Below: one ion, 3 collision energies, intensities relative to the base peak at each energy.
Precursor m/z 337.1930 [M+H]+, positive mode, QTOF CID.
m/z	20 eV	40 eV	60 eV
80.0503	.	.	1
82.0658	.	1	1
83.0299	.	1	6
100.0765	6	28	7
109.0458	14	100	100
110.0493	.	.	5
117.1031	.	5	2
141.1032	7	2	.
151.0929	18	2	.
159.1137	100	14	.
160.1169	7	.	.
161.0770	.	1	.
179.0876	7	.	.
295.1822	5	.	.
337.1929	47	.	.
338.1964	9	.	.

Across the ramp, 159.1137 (C7H15N2O2+) is the base peak at the low end and 109.0458 (C7H6F+) at the high end.
{"fragments": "159.1137 C7H15N2O2+; 151.0929 C10H12F+; 109.0458 C7H6F+; 100.0765 C5H10NO+", "formula": "C18H25FN2O3", "smiles": "CC(=O)NCC1CN(C(=O)C(C)CCc2ccccc2F)CCO1", "name": "N-({4-[4-(2-fluorophenyl)-2-methylbutanoyl]morpholin-2-yl}methyl)acetamide"}
